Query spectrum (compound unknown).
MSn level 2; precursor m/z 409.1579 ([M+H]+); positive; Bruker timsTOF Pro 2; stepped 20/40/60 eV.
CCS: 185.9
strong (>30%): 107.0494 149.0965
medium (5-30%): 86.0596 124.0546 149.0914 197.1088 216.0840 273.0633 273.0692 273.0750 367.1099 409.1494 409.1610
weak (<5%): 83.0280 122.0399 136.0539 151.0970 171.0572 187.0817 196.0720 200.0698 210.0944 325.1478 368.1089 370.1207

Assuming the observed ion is [M+H]+, M is 409.1579 - 1.0073 = 408.1506 Da.
Elemental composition C20H25FN2O4S (-3.1 ppm, RDBE 9), picked from 171 formulas within 10 ppm.
How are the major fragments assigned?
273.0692 C14H13N2O2S+, loss of C6H13FO2
149.0965 C10H13O+, loss of C10H13FN2O3S
124.0546 C7H7FN+, loss of C13H19NO4S
122.0399 C7H5FN+, loss of C13H21NO4S
107.0494 C7H7O+, loss of C13H19FN2O3S; hydroxybenzyl
86.0596 C4H8NO+, loss of C16H18FNO3S
Which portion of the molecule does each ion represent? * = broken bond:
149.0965 *Cc1ccc(OCCC)cc1
124.0546 *CNc1ccc(F)c(*)c1
122.0399 *CNc1ccc(F)c(*)c1
86.0596 *N1CCOCC1
Assigned: 4-fluoro-3-(morpholine-4-sulfonyl)-N-[(4-propoxyphenyl)methyl]aniline / C20H25FN2O4S / CCCOc1ccc(CNc2ccc(F)c(S(=O)(=O)N3CCOCC3)c2)cc1
